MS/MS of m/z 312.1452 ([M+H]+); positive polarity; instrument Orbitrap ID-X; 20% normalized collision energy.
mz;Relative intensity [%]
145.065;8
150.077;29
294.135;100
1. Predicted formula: C16H17N5O2
2. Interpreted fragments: 294.135 C16H16N5O+; 150.077 C6H8N5+; 145.065 C10H9O+
3. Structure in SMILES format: c12ccccc1C(O)(CNc1ncnc3c1ncn3C)CCO2
